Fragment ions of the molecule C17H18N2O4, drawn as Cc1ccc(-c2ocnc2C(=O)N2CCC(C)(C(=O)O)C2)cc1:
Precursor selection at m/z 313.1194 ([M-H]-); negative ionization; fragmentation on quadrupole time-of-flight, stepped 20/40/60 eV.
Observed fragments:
Dominant | 158.0607; 130.0650; 313.1189
Intermediate | 269.1233; 269.1338 [C16H17N2O2-]
